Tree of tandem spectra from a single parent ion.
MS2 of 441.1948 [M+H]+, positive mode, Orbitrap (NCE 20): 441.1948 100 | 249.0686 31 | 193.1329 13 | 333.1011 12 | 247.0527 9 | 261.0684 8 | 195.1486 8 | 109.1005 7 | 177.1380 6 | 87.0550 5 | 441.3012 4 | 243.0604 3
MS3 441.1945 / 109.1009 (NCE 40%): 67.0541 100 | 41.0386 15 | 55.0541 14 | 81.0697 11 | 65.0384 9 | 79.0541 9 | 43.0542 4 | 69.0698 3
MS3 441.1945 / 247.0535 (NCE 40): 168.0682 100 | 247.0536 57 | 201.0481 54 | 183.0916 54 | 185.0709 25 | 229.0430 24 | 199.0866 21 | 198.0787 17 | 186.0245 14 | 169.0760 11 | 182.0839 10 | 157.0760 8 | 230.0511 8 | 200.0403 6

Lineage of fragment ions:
C23H29N4O3S+, minus C15H16N4O3S gives C8H13+
C23H29N4O3S+, minus C11H18N2O gives C12H11N2O2S+
What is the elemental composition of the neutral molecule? C23H28N4O3S
Report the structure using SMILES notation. Cc1ccc(N2CN(CC(=O)NCCC3=CCCCC3)S(=O)(=O)c3cccnc32)cc1
